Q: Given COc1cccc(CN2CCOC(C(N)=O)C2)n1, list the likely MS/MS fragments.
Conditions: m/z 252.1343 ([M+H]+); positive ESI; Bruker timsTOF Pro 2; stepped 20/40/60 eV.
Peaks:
77.0389 18 C6H5+
79.0419 16 C5H5N+
85.0524 15 C4H7NO+
107.0369 11 C6H5NO+
122.0604 53 C7H8NO+
123.0678 16 C7H9NO+
207.1133 66 C11H15N2O2+
252.1350 100 C12H18N3O3+
